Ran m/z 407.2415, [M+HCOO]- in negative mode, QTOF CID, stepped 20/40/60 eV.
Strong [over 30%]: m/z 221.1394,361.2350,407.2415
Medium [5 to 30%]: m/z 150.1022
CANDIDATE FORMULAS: C18H30N6O2 (+0.8 ppm), C23H35FS (-2.9 ppm), C13H30F4N6O (+4.3 ppm), C20H36F2OS (-6.1 ppm); 23 CHNOPSFCl formulas within 10 ppm
FORMULA: C18H30N6O2
FRAGMENTS: 361.2350 C18H29N6O2-, 221.1394 C11H17N4O-, 150.1022 C8H12N3-
RDBE: 7
GROUPS: amide; tertiary amine; urea; pyrrolidine; imidazole
SMILES: CC(=O)NCC1CN(C(=O)NCC2(N(C)C)CC2)CC1c1cncn1C
